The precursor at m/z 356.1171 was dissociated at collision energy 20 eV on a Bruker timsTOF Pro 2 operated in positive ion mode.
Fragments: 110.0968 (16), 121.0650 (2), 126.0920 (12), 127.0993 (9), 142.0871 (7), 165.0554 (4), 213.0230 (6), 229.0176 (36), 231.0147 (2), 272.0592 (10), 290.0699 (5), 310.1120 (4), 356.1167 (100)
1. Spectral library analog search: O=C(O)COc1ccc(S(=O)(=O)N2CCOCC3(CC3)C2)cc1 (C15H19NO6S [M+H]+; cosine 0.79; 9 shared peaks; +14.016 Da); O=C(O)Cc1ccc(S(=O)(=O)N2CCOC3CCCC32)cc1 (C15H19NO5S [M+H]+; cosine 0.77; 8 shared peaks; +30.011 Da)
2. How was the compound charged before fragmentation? [M+H]+
3. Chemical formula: C16H21NO6S
4. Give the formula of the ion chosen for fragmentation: C16H22NO6S+
5. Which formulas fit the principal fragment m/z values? 290.0699 C11H16NO6S+; 272.0592 C11H14NO5S+; 229.0176 C9H9O5S+; 213.0230 C9H9O4S+; 165.0554 C9H9O3+; 127.0993 C7H13NO+; 126.0920 C7H12NO+; 110.0968 C7H12N+
6. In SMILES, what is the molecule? c1cc(S(=O)(=O)N2CCOC3CCCC32)cc(CC(=O)O)c1OC
